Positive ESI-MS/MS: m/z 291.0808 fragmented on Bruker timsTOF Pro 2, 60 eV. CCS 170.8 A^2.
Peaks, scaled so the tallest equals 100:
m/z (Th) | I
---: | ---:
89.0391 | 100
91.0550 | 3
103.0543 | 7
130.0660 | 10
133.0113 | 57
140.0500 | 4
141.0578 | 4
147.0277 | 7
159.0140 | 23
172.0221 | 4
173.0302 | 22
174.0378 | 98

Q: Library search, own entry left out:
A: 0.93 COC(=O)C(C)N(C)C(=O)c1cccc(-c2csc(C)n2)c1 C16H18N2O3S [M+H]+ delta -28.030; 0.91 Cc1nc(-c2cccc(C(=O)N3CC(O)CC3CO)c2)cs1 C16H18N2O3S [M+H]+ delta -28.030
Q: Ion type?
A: [M+H]+
Q: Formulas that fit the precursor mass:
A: C9H17F3N2OS2 (+0.3 ppm), C14H14N2O3S (+3.5 ppm), C8H14ClF3N4O2 (-7.6 ppm), C9H14F4N2O2S (+8.0 ppm), C15H15O4P (+9.4 ppm); 55 CHNOPSFCl formulas within 10 ppm
Q: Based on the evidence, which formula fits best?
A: C14H14N2O3S
Q: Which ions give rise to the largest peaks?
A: 174.0378 C10H8NS+; 173.0302 C10H7NS+; 172.0221 C10H6NS+; 159.0140 C9H5NS+; 130.0660 C9H8N+; 89.0391 C7H5+
Q: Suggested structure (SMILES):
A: c1cc(C(=O)NCCC(=O)O)cc(-c2csc(C)n2)c1
